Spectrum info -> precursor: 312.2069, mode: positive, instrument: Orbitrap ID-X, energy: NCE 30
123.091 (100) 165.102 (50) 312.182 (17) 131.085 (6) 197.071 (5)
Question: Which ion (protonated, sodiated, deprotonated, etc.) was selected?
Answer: [M+H]+
Question: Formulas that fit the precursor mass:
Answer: C19H25N3O (-0.4 ppm), C9H23F2N9O (+0.8 ppm), C11H29N5O3S (+1.6 ppm), C14H25F4N3 (+3.7 ppm), C16H26FN3O2 (-4.1 ppm); 7 CHNOPSFCl formulas within 5 ppm
Question: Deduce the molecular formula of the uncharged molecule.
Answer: C19H25N3O
Question: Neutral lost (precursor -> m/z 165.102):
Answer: C10H13N
Question: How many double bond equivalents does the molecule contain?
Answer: 9
Question: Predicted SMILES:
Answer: O=C(CC(C)c1c(C)n[nH]c1C)N1CC(C)C1c1ccccc1
